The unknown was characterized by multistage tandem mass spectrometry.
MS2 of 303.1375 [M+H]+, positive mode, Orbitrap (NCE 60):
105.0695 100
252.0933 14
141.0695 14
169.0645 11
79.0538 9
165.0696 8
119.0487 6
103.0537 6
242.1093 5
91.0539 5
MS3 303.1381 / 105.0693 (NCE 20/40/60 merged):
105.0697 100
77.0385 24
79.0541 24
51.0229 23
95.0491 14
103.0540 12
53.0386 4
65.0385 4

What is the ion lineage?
C21H19O2+, minus C13H10O2 gives C8H9+
1. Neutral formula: C21H18O2
2. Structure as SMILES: Cc1ccc(C(=O)COc2ccccc2-c2ccccc2)cc1
3. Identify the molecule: 1-(4-methylphenyl)-2-(2-phenylphenoxy)ethanone
